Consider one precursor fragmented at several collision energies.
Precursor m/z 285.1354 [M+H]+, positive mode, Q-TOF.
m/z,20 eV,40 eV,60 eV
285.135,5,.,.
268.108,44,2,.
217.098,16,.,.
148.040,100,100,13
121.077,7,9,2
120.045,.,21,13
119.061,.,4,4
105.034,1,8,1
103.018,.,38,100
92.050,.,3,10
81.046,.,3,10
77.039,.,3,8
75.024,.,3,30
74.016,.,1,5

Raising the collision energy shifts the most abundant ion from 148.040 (C8H6NO2+) to 103.018 (C7H3O+).
Peak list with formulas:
268.108 C15H14N3O2+; 217.098 C12H13N2O2+; 148.040 C8H6NO2+; 120.045 C7H6NO+; 103.018 C7H3O+; 92.050 C6H6N+; 81.046 C4H5N2+; 75.024 C6H3+
Molecular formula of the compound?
C15H16N4O2
Inferred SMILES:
NC(=O)c1ccc(C(=O)N2CCCC2c2cn[nH]c2)cc1
